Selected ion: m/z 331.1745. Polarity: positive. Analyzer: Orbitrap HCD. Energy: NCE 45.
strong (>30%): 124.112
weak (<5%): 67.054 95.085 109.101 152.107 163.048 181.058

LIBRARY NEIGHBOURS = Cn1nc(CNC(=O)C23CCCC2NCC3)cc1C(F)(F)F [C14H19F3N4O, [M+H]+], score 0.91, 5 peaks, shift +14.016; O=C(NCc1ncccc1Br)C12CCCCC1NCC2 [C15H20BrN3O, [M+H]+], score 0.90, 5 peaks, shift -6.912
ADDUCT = [M+H]+
NEUTRAL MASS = 330.1667
CANDIDATE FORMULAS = C10H27N4O6P (+1.2 ppm), C15H21F3N4O (+1.4 ppm), C12H23ClN8O (-3.4 ppm); 22 CHNOPSFCl formulas within 5 ppm
FORMULA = C15H21F3N4O
FRAGMENTS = 163.048 C6H6F3N2+, 124.112 C8H14N+, 95.085 C7H11+
SMILES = Cn1nc(CNC(=O)C23CCCCC2NCC3)cc1C(F)(F)F
